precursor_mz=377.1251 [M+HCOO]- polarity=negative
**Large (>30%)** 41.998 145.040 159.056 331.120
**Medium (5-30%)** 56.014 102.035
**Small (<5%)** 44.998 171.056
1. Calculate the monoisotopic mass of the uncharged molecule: 332.1273
2. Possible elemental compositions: C19H24OS2 (+0.1 ppm), C19H16N4O2 (-1.3 ppm), C12H21F4N2O2P (-2.3 ppm), C16H22F2O3S (+3.4 ppm), C13H27Cl2FN2S (+3.9 ppm); 36 CHNOPSFCl formulas within 5 ppm
3. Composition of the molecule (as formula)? C19H16N4O2
4. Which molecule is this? 3-cyano-N-[1-(3-phenyl-1,2,4-oxadiazol-5-yl)propan-2-yl]benzamide
5. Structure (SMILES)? CC(Cc1nc(-c2ccccc2)no1)NC(=O)c1cccc(C#N)c1
6. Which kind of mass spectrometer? Orbitrap ID-X, MSn scans merged into one pseudo-MS2
7. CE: stepped or merged NCE 15/20/40/60
